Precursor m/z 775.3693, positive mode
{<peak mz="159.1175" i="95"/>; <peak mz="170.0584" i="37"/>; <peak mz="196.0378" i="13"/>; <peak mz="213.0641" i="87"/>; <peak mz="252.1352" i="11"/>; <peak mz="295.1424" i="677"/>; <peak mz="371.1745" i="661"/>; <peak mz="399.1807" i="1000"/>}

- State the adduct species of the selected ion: [2M+Na]+
- Chemical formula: C22H24N4O2
- Key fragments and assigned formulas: 170.0584 C9H9NNaO+; 159.1175 C12H15+
- Structural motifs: amide, benzene ring
- Elucidated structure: CC(NC(=O)CCn1nnc2ccccc2c1=O)c1ccc2c(c1)CCCC2
- Instrument: Bruker timsTOF Pro 2
- Energy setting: 60 eV
- Collision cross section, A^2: 265.1
